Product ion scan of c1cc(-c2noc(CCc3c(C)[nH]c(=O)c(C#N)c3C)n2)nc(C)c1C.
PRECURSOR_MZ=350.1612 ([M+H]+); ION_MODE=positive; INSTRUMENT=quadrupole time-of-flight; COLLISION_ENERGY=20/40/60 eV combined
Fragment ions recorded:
# Product m/z,I(rel),annotation
77.039,3,C6H5+
79.055,3,
106.066,11,C7H8N+
116.050,2,C8H6N+
133.077,15,C8H9N2+
148.088,22,C8H10N3+
149.081,4,
161.072,36,C9H9N2O+
189.090,6,
350.162,100,C19H20N5O2+
Ion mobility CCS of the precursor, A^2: 171.7
